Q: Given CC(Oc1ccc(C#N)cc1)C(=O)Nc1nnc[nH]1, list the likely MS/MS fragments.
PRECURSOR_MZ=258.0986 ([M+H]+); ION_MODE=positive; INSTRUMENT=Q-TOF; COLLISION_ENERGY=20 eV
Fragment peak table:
[111.0667,100][C4H7N4+] [140.0696,84] [139.0620,58][C5H7N4O+] [258.0989,49][C12H12N5O2+] [146.0604,46][C9H8NO+] [121.0511,35][C5H5N4+] [85.0509,20][C2H5N4+] [240.0895,12][C12H10N5O+] [84.0432,9] [111.0305,6][C3H3N4O+] [97.0511,5][C3H5N4+]
Ion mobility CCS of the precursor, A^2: 170.3
